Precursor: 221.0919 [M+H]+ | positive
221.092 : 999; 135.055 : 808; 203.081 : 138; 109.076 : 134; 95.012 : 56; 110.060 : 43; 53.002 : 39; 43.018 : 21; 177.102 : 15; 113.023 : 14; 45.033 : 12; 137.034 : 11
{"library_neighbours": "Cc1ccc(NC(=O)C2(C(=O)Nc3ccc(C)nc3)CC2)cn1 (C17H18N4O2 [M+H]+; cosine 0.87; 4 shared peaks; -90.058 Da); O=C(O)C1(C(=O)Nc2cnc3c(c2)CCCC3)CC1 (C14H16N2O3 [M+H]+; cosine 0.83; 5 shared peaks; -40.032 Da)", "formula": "C11H12N2O3", "smiles": "C1CC1(C(=O)O)C(=O)Nc1ccnc(C)c1", "instrument": "Orbitrap ID-X", "collision_energy": "stepped or merged NCE 15/20/60"}
